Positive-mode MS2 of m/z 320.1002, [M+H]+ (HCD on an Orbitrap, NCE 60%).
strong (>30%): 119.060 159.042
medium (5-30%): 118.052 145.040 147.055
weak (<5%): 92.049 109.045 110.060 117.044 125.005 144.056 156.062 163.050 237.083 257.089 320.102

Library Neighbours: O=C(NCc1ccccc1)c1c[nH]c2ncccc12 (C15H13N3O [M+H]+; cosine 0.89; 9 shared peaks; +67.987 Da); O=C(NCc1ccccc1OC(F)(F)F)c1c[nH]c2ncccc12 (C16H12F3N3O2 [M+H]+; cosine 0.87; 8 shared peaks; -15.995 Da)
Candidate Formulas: C16H12F3N3O (-1.0 ppm), C10H22FNO5S2 (+1.8 ppm), C9H9F4N9 (+3.8 ppm), C11H15F2N5O2S (+4.6 ppm); 31 CHNOPSFCl formulas within 5 ppm
Formula: C16H12F3N3O
Fragments: 159.042 C8H6F3+; 147.055 C8H7N2O+; 145.040 C8H5N2O+; 119.060 C7H7N2+; 118.052 C7H6N2+
Rdbe: 11
Smiles: O=C(NCc1cccc(C(F)(F)F)c1)c1c[nH]c2ncccc12
Name: N-{[3-(TRIFLUOROMETHYL)PHENYL]METHYL}-1H-PYRROLO[2,3-B]PYRIDINE-3-CARBOXAMIDE
